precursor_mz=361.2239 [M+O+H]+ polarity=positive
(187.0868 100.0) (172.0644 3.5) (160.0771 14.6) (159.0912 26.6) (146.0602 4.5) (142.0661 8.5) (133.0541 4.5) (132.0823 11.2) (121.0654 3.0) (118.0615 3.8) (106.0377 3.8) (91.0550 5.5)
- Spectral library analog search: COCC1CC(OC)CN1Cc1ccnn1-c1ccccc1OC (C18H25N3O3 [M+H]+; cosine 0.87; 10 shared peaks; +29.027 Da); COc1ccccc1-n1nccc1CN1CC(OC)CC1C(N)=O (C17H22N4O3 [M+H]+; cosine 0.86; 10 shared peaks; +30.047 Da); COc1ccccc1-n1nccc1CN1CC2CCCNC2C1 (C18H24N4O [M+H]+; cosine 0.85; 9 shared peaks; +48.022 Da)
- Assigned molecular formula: C19H28N4O2
- Fragmentation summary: 187.0868 C11H11N2O+; 172.0644 C10H8N2O+; 159.0912 C10H11N2+; 142.0661 C10H8N+; 91.0550 C7H7+
- Resolved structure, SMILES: COc1ccccc1-n1nccc1CN(C)CC1CC(OC)CN1C
- MS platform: Bruker timsTOF Pro 2
- Energy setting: 40 eV
- CCS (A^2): 180.6
